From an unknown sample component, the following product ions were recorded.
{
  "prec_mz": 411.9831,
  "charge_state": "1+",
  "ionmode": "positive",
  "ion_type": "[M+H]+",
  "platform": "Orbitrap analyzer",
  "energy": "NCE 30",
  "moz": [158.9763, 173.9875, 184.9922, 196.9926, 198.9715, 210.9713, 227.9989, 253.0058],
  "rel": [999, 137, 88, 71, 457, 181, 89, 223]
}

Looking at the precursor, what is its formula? C19H14Cl4NO+
Write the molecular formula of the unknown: C19H13Cl4NO
Compute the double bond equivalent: 12
Which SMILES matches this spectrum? O=C1C(=Cc2ccc(Cl)c(Cl)c2)CNCC1=Cc1ccc(Cl)c(Cl)c1
